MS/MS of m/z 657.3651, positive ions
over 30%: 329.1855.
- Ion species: [2M+H]+
- Which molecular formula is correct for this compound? C19H24N2O3
- Which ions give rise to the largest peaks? 329.1855 C19H25N2O3+
- Instrument: Bruker timsTOF Pro 2
- Energy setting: 20 eV
- Collision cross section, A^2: 277.4
